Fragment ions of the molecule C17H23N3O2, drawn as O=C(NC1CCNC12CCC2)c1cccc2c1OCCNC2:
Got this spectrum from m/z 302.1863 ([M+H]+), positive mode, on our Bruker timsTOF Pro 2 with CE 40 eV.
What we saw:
77.039   29 = C6H5+;
105.034   73 = C7H5O+;
110.097   43 = C7H12N+;
133.029   999 = C8H5O2+;
146.060   41 = C9H8NO+;
176.071   209 = C10H10NO2+
CCS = 175.6
